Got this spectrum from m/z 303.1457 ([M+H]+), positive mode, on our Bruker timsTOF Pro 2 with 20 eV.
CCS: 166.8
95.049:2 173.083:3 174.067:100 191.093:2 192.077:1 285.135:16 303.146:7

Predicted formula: C15H18N4O3
What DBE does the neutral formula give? 9
Propose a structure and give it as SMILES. Cc1cc(C)n2ncc(C(=O)NC3CCCC3C(=O)O)c2n1
